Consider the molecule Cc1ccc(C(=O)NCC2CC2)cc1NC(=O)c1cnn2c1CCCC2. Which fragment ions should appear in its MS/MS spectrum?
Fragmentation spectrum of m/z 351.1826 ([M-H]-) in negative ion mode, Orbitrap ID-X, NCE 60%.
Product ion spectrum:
peaks = [(41.998, 289), (93.046, 118), (106.066, 192), (119.062, 818), (121.077, 1000), (132.046, 111), (203.119, 319)]
